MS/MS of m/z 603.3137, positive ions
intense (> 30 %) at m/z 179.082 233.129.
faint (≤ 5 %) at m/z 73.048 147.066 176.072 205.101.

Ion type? [2M+H]+
Neutral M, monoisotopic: 301.1539
What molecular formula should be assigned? C15H19N5O2
Which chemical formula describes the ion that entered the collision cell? C30H39N10O4+
Main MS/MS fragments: 233.129 C13H17N2O2+, 179.082 C9H11N2O2+
What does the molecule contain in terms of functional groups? amide, pyridine
Annotated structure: CN(CCn1cnnc1)C(=O)c1ccnc(OC2CCC2)c1
MS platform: Bruker timsTOF Pro 2
Energy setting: 60 eV
CCS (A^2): 234.0
